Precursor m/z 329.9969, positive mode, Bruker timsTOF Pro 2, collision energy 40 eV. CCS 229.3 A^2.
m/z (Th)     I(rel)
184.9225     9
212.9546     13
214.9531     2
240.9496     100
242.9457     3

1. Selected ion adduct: [M+H]+
2. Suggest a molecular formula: C12H12BrNO5
3. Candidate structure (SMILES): C(=O)(NC(C)C(=O)O)c1cc(Br)c2c(c1)OCCO2
